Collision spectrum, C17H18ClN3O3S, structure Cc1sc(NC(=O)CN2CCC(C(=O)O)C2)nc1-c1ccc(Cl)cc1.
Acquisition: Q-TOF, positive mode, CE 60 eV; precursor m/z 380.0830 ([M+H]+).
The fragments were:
70.066;38
82.066;54
83.050;37
98.060;22
110.061;92
128.071;1000
148.034;20
